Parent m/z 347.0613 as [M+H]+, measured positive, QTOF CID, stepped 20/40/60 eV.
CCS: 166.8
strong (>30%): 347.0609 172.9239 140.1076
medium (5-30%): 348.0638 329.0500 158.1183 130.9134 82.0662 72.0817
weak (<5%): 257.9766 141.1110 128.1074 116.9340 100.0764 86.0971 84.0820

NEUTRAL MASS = 346.0528
PRECURSOR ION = C13H20BrN2O4+
FRAGMENTS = 329.0500 C13H18BrN2O3+, 257.9766 C9H9BrNO3+, 172.9239 C5H2BrO2+, 158.1183 C8H16NO2+, 140.1076 C8H14NO+, 100.0764 C5H10NO+, 82.0662 C5H8N+, 72.0817 C4H10N+
NEUTRAL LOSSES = H2O (water) to 329.0500
DIAGNOSTIC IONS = 100.0764 = methylene-morpholinium
FORMULA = C13H19BrN2O4
RDBE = 5
GROUPS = amide; alcohol; tertiary amine; morpholine; furan; aryl bromide
SMILES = CC1COCC(CO)(CNC(=O)c2ccoc2Br)N1C
